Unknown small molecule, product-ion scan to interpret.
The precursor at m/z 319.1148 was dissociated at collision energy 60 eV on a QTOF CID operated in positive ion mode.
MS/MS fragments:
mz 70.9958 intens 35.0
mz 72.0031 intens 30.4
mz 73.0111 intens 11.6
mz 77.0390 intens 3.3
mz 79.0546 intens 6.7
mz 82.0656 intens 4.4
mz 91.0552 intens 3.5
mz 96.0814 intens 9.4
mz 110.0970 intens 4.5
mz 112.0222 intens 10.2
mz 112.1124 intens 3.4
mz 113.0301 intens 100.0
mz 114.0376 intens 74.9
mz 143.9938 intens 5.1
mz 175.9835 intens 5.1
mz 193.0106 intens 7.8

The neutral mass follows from [M+H]+ as 319.1148 - 1.0073 = 318.1075 Da.
Even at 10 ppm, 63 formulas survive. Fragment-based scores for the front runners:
C11H16F2N6OS +0.3 ppm, 98%
C13H22N2O3S2 +1.1 ppm, 100%
C13H20ClFN4S -1.9 ppm, 96%
C8H17F3N6O2S -3.3 ppm, 94%
C14H15FN6S +3.9 ppm, 98%
Fragment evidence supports C13H22N2O3S2 and C14H15FN6S equally; accepted formula C13H22N2O3S2 at +1.1 ppm with RDBE 4.
Major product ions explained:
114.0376 C5H8NS+, loss of C8H15NO3S
113.0301 C5H7NS+, loss of C8H16NO3S
112.0222 C5H6NS+, loss of C8H17NO3S
96.0814 C6H10N+, loss of C7H13NO3S2
79.0546 C6H7+, loss of C7H16N2O3S2
Everything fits 2-{1-[(2,4-dimethyl-1,3-thiazol-5-yl)sulfonyl]azepan-4-yl}ethan-1-ol, C13H22N2O3S2, SMILES Cc1nc(C)c(S(=O)(=O)N2CCCC(CCO)CC2)s1.
